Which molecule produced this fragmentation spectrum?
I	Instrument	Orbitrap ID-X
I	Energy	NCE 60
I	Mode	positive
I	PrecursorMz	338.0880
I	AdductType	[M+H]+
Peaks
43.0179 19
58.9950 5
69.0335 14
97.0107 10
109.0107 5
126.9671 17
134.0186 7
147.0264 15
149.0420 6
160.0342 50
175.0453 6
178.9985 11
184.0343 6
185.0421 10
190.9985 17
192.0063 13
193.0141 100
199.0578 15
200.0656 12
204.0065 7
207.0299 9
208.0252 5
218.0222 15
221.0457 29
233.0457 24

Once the [M+H]+ adduct is accounted for, M = 338.0880 - 1.0073 = 337.0807 Da.
42 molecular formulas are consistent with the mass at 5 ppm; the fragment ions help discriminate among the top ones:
C16H19NO3S2 +0.3 ppm, 100%
C12H15F3N3O3P +1.2 ppm, 88%
C10H20N5O2PS2 +3.3 ppm, 96%
With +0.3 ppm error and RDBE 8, C16H19NO3S2 fits the fragments better than the alternatives.
With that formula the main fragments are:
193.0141 C10H9S2+, loss of C6H11NO3
192.0063 C10H8S2+, loss of C6H12NO3
190.9985 C10H7S2+, loss of C6H13NO3
178.9985 C9H7S2+, loss of C7H13NO3
97.0107 C5H5S+, loss of C11H15NO3S
69.0335 C4H5O+, loss of C12H15NO2S2
43.0179 C2H3O+, loss of C14H17NO2S2
Product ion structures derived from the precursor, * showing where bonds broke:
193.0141 *CCc1ccc(-c2cccs2)s1
192.0063 *CCc1ccc(-c2cccs2)s1
190.9985 *CCc1ccc(-c2cccs2)s1
178.9985 *Cc1ccc(-c2cccs2)s1
Correct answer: CC(=O)OC(C)(C)C(=O)NCCc1ccc(-c2cccs2)s1 with formula C16H19NO3S2
